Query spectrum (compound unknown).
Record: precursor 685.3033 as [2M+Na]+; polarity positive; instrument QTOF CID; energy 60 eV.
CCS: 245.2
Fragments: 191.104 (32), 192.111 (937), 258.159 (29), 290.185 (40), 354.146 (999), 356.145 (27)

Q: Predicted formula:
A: C14H25N3O4S
Q: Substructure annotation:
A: methoxy; sulfonamide; urea; piperidine
Q: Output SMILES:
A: COCC1(S(=O)(=O)N2CCCC(N3CCNC3=O)C2)CCC1
